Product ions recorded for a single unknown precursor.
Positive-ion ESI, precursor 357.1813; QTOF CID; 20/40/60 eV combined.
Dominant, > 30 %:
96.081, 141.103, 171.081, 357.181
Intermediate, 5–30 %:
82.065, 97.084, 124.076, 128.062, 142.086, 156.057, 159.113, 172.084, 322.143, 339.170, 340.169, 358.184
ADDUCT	[M+H]+
FORMULA	C20H24N2O4
GROUPS	amide, alcohol, methoxy, benzene ring, piperidine
SMILES	COc1ccc2cccc(CC(=O)N3CCCC(O)(CC(N)=O)C3)c2c1
